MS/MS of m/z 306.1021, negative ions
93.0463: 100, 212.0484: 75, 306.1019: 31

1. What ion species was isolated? [M-H]-
2. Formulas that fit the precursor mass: C8H18ClN9S (-0.2 ppm), C15H18ClN3O2 (+2.0 ppm), C7H16F3N5O5 (-3.2 ppm), C8H12F3N9O (-7.5 ppm), C11H22N3O3PS (-8.4 ppm); 42 CHNOPSFCl formulas within 10 ppm
3. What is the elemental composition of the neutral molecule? C15H18ClN3O2
4. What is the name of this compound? 2-chloro-4-(propan-2-yloxy)-N-[1-(1H-pyrazol-3-yl)ethyl]benzamide
5. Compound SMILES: CC(C)Oc1ccc(C(=O)NC(C)c2cc[nH]n2)c(Cl)c1
6. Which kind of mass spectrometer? Bruker timsTOF Pro 2
7. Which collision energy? stepped 20/40/60 eV
8. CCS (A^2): 177.8
